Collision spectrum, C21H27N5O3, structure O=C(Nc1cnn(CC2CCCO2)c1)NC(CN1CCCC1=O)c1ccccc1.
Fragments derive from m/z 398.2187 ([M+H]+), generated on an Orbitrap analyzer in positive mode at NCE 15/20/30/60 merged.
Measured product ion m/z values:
strong (>30%): 168.1131 [C8H14N3O+] 188.1070 [C12H14NO+]
medium (5-30%): 43.0178 [C2H3O+] 67.0540 [C5H7+] 69.0333 [C4H5O+] 84.0554 [C3H6N3+] 85.0646 [C5H9O+] 105.0696 [C8H9+] 120.0806 [C8H10N+] 160.1120 [C11H14N+] 170.0966 [C12H12N+] 205.1337 [C12H17N2O+] 231.1131 [C13H15N2O2+] 398.2204
weak (<5%): 70.0649 [C4H8N+] 91.0540 [C7H7+] 131.0854 [C10H11+] 159.0802 [C11H11O+] 171.0804 [C12H11O+] 194.0924 [C9H12N3O2+]
